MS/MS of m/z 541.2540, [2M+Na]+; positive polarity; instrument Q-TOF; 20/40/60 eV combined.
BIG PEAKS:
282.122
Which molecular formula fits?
C14H17N3O2
Precursor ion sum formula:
C28H34N6NaO4+
